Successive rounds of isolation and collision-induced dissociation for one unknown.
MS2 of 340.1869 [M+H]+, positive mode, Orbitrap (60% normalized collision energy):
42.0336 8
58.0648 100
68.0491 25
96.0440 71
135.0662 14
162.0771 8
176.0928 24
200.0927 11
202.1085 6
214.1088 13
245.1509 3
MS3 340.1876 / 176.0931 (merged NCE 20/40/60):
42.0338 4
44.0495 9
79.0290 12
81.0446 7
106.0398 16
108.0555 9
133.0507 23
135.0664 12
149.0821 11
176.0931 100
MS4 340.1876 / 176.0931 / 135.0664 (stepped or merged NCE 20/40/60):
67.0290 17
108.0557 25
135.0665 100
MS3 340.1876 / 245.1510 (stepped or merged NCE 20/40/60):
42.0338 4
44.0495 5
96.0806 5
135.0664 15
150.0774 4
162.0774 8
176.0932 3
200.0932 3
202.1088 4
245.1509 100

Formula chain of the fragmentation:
C17H22N7O+, minus C9H12N2O gives C8H10N5+, minus C2H3N gives C6H7N4+
C17H22N7O+, minus C5H5NO gives C12H17N6+
{"formula": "C17H21N7O", "smiles": "Cc1cc(CN2CC3CN(c4ncnc5c4ncn5C)CC3C2)on1"}
